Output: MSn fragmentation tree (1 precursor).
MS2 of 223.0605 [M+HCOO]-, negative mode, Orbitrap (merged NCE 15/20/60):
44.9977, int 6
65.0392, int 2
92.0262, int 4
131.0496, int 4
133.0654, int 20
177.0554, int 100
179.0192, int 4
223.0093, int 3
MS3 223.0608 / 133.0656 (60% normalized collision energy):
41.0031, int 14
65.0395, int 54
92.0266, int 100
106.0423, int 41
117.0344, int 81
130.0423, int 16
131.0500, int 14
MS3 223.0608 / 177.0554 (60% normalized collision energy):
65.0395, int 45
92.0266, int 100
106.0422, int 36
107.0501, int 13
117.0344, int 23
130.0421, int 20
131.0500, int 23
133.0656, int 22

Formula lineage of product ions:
C11H11O5-, minus C2H2O4 gives C9H9O-
C11H11O5-, minus CH2O2 gives C10H9O3-
- From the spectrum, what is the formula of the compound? C10H10O3
- Molecular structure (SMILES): O=C(O)C1CC1c1cccc(O)c1
- Compound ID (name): 2-(3-hydroxyphenyl)cyclopropane-1-carboxylic acid
